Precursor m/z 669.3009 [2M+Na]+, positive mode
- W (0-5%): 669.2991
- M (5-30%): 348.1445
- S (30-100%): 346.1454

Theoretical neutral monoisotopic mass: 323.1555. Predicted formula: C17H25NO3S. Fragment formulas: 346.1454 C17H25NNaO3S+. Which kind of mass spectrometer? Bruker timsTOF Pro 2. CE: 20 eV. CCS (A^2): 251.3.
